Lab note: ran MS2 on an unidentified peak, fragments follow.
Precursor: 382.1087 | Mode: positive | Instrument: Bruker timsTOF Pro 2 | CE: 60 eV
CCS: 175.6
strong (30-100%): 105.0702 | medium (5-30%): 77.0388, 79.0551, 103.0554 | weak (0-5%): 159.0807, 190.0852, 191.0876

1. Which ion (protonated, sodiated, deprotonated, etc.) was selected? [M+Na]+
2. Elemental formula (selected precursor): C19H21NNaO4S+
3. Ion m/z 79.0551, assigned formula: C6H7+
4. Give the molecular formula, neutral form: C19H21NO4S
5. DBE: 10
6. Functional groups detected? sulfonamide; benzene ring; pyrrolidine
7. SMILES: Cc1ccccc1CS(=O)(=O)N1CCCC1c1ccc2c(c1)OCO2
